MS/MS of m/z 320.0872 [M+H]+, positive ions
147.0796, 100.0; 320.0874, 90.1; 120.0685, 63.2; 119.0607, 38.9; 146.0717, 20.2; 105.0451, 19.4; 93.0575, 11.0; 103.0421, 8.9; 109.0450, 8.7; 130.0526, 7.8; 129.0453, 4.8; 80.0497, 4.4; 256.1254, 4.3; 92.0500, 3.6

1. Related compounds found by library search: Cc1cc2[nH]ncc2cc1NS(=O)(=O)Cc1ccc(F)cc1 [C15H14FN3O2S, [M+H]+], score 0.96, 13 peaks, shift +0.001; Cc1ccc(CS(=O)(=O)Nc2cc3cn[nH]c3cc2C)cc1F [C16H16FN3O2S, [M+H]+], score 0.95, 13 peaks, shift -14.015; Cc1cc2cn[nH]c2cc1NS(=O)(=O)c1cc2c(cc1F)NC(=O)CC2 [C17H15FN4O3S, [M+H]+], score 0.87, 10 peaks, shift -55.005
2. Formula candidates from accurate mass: C15H14FN3O2S (+2.7 ppm), C11H14FN3O7 (-5.2 ppm), C15H9N7O2 (-5.8 ppm), C13H18ClNO6 (-7.3 ppm); 66 CHNOPSFCl formulas within 10 ppm
3. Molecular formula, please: C15H14FN3O2S
4. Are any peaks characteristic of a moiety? 109.0450 = fluorobenzyl
5. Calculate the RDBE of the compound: 10
6. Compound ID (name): 1-(3-fluorophenyl)-N-(6-methyl-1H-indazol-5-yl)methanesulfonamide
7. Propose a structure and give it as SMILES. Cc1cc2[nH]ncc2cc1NS(=O)(=O)Cc1cccc(F)c1
8. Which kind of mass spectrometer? Bruker timsTOF Pro 2
9. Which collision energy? stepped 20/40/60 eV
10. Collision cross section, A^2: 173.9
